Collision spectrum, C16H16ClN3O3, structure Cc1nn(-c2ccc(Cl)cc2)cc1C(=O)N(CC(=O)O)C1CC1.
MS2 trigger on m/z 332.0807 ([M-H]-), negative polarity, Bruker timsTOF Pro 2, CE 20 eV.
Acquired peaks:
147.056 2 C8H7N2O-
190.042 5
191.038 2 C10H8ClN2-
231.069 3
233.048 4 C12H10ClN2O-
247.064 100
248.063 10
272.059 2 C14H11ClN3O-
273.067 7
288.091 99 C15H15ClN3O-
314.070 26 C16H13ClN3O2-
332.081 86 C16H15ClN3O3-
CCS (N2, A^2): 180.9
